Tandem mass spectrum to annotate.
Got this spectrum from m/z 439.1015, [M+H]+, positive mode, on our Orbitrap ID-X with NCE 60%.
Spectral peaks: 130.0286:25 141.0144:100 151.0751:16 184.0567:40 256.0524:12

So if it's [M+H]+, the molecule itself is 439.1015 - 1.0073 = 438.0942 Da.
The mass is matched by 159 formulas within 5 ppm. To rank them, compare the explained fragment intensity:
C18H19ClN4O7 0.0 ppm, 100%
C17H19N4O8P +0.4 ppm, 100%
C22H13F3N4O3 +0.6 ppm, 100%
C24H17ClF2N2O2 -1.0 ppm, 100%
Both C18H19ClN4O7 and C24H17ClF2N2O2 rationalize the MS/MS pattern to the same extent, and the correct formula is C24H17ClF2N2O2 (-1.0 ppm, RDBE 16).
Interpreting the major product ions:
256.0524 C15H11ClNO+, loss of C9H7F2NO
184.0567 C9H8F2NO+, loss of C15H10ClNO
141.0144 C7H3F2O+, loss of C17H15ClN2O
130.0286 C8H4NO+, loss of C16H14ClF2NO
Best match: (R)-VU 6008667 (C24H17ClF2N2O2), SMILES c1cc(C(=O)N2CCN3C(=O)c4ccccc4C23c2ccc(Cl)c(C)c2)cc(F)c1F
